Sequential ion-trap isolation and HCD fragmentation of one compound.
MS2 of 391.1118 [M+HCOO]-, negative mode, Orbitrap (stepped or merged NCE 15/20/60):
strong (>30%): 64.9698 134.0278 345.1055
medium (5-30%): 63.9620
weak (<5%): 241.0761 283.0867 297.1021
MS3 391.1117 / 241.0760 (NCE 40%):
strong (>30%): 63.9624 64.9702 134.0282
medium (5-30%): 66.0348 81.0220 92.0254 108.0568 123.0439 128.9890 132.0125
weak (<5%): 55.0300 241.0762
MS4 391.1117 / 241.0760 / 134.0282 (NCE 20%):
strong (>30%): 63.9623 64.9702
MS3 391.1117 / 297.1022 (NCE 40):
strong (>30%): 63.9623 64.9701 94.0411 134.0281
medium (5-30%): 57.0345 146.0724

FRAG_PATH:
C14H23N4O5S2-, minus C5H10O3S gives C9H13N4O2S-, minus C5H5N3 gives C4H8NO2S-
C14H23N4O5S2-, minus C2H6O2S gives C12H17N4O3S-
Give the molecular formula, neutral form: C13H22N4O3S2
Predicted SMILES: CSCC(C)(O)CNc1ccc(S(=O)(=O)NCC2CC2)nn1
